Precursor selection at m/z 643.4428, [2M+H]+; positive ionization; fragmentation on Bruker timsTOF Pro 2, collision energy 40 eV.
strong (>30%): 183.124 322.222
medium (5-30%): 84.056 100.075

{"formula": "C16H27N5O2", "smiles": "c1nnc(C2CC(OC)CN2C(=O)NC(C)C2CCCC2)n1C", "name": "(2S,4R)-N-[(1S)-1-cyclopentylethyl]-4-methoxy-2-(4-methyl-4H-1,2,4-triazol-3-yl)pyrrolidine-1-carboxamide"}
